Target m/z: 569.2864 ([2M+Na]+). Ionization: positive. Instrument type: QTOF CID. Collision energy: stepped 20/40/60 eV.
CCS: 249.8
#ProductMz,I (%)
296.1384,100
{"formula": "C15H19N3O2", "precursor_ion": "C30H38N6NaO4+"}
